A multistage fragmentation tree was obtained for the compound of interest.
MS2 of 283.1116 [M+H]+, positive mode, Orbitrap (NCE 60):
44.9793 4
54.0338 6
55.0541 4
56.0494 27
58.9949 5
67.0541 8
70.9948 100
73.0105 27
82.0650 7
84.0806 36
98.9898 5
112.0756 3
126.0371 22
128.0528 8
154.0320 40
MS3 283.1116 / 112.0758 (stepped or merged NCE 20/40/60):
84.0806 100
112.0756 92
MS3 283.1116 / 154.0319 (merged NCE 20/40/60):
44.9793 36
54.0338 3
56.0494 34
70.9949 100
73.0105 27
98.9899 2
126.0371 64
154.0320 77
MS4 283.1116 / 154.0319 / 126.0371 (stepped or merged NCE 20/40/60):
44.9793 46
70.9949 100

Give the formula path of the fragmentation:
C13H19N2O3S+, minus C7H9NO2S gives C6H10NO+
C13H19N2O3S+, minus C6H11NO2 gives C7H8NOS+, minus CO gives C6H8NS+
FORMULA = C13H18N2O3S
SMILES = CCc1nc(C)c(C(=O)N2CCC(C)(C(=O)O)C2)s1
